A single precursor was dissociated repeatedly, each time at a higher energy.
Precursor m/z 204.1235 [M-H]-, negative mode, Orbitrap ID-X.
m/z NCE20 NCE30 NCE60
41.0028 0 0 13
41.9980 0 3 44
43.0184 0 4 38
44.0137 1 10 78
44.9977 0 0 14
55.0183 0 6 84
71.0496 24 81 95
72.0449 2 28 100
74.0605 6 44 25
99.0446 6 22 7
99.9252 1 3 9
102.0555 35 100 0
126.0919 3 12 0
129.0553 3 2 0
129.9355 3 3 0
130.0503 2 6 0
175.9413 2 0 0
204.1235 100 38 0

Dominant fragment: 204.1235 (C9H18NO4-) at low energy, 72.0449 (C3H6NO-) at high energy.
Annotate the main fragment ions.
126.0919 C7H12NO-; 102.0555 C4H8NO2-; 99.0446 C5H7O2-; 74.0605 C3H8NO-; 72.0449 C3H6NO-; 71.0496 C4H7O-; 55.0183 C3H3O-; 44.0137 CH2NO-
Best-fit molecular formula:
C9H19NO4
Into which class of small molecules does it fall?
Lipids and lipid-like molecules > Fatty Acyls > Fatty amides
Inferred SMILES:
CC(C)(CO)C(O)C(=O)NCCCO
